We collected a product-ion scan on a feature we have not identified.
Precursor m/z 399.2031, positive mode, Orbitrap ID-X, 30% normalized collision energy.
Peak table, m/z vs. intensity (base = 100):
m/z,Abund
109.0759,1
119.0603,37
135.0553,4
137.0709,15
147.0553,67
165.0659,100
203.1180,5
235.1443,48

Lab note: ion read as [M+H]+, so M = 399.2031 - 1.0073 = 398.1958 Da.
46 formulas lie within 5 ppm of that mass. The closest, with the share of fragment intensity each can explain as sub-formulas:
C14H26N10O2S -0.7 ppm, 100%
C21H26N4O4 +1.1 ppm, 100%
C18H27FN4O5 -1.8 ppm, 100%
C19H31N2O5P -3.1 ppm, 100%
C16H27ClN8O2 +3.2 ppm, 100%
Result: C21H26N4O4 (+1.1 ppm, RDBE 11). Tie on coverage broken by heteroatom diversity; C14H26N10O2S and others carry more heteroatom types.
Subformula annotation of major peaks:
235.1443 C13H19N2O2+, loss of C8H8N2O2
165.0659 C8H9N2O2+, loss of C13H18N2O2
147.0553 C8H7N2O+, loss of C13H20N2O3
137.0709 C7H9N2O+, loss of C14H18N2O3
119.0603 C7H7N2+, loss of C14H20N2O4
Pieces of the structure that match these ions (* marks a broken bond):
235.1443 *N1CCN(c2ccc(C(=O)OC)cc2)CC1C
165.0659 *C(=O)c1cn[nH]c1C1CCCO1
137.0709 *c1cn[nH]c1C1CCCO1
Output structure COC(=O)c1ccc(N2CCN(C(=O)c3cn[nH]c3C3CCCO3)C(C)C2)cc1, formula C21H26N4O4.
